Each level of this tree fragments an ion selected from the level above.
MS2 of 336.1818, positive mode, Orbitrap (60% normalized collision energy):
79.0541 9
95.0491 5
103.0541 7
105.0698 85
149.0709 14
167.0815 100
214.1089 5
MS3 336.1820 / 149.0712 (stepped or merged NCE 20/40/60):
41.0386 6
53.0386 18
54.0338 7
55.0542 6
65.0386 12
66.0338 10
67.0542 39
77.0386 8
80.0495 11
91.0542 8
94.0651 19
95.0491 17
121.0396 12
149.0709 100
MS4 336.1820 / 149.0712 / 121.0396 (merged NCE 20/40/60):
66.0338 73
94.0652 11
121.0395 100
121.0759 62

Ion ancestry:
C19H22N5O+, minus C11H13N3 gives C8H9N2O+, minus C2H4 gives C6H5N2O+
- Which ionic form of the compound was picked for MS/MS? [M+H]+
- What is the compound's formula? C19H21N5O
- Predicted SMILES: CC(c1ccccc1)n1ccc(NC(=O)c2n[nH]c3c2CCCC3)n1
